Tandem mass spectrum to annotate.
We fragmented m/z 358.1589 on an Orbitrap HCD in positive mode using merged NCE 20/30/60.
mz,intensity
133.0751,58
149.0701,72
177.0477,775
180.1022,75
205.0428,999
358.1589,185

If [M+H]+ is correct, the neutral compound is 358.1589 - 1.0073 = 357.1516 Da.
Elemental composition C19H23N3O2S (+1.5 ppm, RDBE 10), picked from 31 formulas within 5 ppm.
Fragments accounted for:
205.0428 C10H9N2OS+, loss of C9H15NO
180.1022 C10H14NO2+, loss of C9H10N2S
177.0477 C9H9N2S+, loss of C10H15NO2
So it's COCCn1c(C)cc(C(=O)CSc2nc(C)cc(C)c2C#N)c1C, which fits C19H23N3O2S.
